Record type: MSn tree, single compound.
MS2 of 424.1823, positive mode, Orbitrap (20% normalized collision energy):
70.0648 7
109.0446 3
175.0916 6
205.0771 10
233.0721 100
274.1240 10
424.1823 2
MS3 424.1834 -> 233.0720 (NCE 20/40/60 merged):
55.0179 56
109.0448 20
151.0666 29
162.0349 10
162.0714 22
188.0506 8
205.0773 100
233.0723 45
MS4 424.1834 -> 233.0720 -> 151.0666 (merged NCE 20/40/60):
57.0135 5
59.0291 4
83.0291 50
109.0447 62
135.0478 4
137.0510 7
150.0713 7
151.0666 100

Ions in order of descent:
C24H24F2N3O2+ -(C12H14FN)-> C12H10FN2O2+ -(C4H2O2)-> C8H8FN2+
ADDUCT	[M+H-H2O]+
FORMULA	C24H25F2N3O3
SMILES	O=C(CCc1nc(-c2ccc(F)c(C)c2)no1)N1CCCC1CC(O)c1ccc(F)cc1
